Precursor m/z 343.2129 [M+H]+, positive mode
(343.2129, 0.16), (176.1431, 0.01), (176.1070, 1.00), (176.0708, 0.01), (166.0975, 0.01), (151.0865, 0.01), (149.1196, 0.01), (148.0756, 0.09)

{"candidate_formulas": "C19H26N4O2 (+0.1 ppm), C15H31FO7 (+0.7 ppm), C11H30N6O4S (+2.0 ppm), C14H29F3N4S (-2.6 ppm), C12H23FN10O (+4.6 ppm); 18 CHNOPSFCl formulas within 5 ppm", "formula": "C19H26N4O2", "fragments": "176.1070 C11H14NO+; 148.0756 C9H10NO+", "smiles": "CCN(CC)c1ccc(C(=O)N2CCC(c3cc(N)on3)CC2)cc1", "name": "3-{1-[4-(DIETHYLAMINO)BENZOYL]PIPERIDIN-4-YL}-1,2-OXAZOL-5-AMINE", "instrument": "Orbitrap ID-X", "collision_energy": "NCE 30"}
